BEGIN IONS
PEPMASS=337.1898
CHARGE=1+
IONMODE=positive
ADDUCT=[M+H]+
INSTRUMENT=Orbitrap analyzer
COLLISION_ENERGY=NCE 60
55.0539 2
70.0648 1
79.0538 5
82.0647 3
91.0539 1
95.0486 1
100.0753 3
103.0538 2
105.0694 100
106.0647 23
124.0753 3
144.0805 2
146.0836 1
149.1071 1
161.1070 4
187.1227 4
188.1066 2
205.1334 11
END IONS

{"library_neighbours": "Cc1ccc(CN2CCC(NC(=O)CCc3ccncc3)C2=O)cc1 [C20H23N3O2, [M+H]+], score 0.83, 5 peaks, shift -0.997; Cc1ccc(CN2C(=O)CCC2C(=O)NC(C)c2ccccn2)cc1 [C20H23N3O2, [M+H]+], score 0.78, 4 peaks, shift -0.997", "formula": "C21H24N2O2", "rdbe": "11", "name": "N-[4-methyl-3-(2-oxopiperidin-1-yl)phenyl]-2-(3-methylphenyl)acetamide", "smiles": "Cc1cccc(CC(=O)Nc2ccc(C)c(N3CCCCC3=O)c2)c1"}
